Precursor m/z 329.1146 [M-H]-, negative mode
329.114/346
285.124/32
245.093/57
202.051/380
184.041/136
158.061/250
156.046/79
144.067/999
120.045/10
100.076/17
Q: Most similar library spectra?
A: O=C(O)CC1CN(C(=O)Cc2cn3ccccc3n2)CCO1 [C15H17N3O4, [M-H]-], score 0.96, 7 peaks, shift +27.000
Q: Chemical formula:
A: C17H18N2O5
Q: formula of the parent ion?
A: C17H17N2O5-
Q: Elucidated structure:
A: O=C(O)CC1CN(C(=O)Cc2coc(-c3ccccc3)n2)CCO1
Q: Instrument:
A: Bruker timsTOF Pro 2
Q: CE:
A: stepped 20/40/60 eV
Q: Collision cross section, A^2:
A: 185.0
